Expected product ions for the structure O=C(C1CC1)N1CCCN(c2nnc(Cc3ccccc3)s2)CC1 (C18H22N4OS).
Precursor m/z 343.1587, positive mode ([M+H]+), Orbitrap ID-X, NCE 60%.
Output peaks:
strong (>30%): 69.0334 91.0542 218.0749 232.0905 275.1329
medium (5-30%): 145.0760 192.0591 204.0592
